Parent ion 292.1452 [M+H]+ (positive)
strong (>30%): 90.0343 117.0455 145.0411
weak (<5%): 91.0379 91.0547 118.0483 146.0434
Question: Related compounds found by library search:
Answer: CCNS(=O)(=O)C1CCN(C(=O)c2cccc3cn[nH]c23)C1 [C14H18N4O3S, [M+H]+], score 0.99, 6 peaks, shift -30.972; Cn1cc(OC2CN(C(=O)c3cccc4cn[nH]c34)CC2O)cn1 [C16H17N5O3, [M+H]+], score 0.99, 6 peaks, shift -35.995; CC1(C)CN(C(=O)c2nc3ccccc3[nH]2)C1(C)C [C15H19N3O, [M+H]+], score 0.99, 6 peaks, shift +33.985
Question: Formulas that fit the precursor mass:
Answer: C18H17N3O (+2.6 ppm), C16H22NO2P (-3.1 ppm), C11H14FN9 (+7.9 ppm); 20 CHNOPSFCl formulas within 10 ppm
Question: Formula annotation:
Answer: C18H17N3O
Question: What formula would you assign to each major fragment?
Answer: 145.0411 C8H5N2O+, 117.0455 C7H5N2+
Question: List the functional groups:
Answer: amide, benzene ring, pyrazole
Question: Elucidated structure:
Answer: O=C(c1cccc2cn[nH]c12)N1CC(Cc2ccccc2)C1
Question: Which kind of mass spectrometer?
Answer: Bruker timsTOF Pro 2
Question: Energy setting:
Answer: 60 eV
Question: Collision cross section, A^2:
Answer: 168.3
